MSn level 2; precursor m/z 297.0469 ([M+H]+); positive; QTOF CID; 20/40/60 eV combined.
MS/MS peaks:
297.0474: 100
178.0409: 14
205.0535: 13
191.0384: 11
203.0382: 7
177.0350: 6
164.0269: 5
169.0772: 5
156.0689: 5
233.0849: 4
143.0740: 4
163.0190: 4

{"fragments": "233.0849 C13H14ClN2+, 205.0535 C11H10ClN2+, 203.0382 C11H8ClN2+, 191.0384 C10H8ClN2+, 164.0269 C9H7ClN+, 156.0689 C10H8N2+", "neutral_losses": "O2S (sulfur dioxide) to 233.0849", "formula": "C13H13ClN2O2S", "rdbe": "8", "smiles": "O=S1(=O)CCN(c2ccnc3ccc(Cl)cc23)CC1"}
